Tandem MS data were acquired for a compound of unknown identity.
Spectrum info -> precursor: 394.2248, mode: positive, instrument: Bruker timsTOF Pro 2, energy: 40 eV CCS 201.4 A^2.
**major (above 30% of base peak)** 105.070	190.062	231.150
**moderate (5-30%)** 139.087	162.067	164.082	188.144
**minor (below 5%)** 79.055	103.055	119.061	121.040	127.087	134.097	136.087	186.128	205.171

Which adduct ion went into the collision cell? [M+H]+. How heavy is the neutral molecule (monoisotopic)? 393.2165. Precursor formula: C22H28N5O2+. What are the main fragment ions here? 231.150 C14H19N2O+; 190.062 C9H8N3O2+; 188.144 C13H18N+; 164.082 C8H10N3O+; 162.067 C8H8N3O+; 139.087 C7H11N2O+; 119.061 C7H7N2+; 105.070 C8H9+. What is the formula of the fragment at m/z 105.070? C8H9+. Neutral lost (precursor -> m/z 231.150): C8H9N3O. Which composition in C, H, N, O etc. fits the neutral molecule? C22H27N5O2. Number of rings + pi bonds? 12. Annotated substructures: tertiary amine, urea, benzene ring, piperidine, furan, pyrazole. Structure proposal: Cn1nc(-c2ccco2)cc1NC(=O)NC1CCN(CCc2ccccc2)CC1.
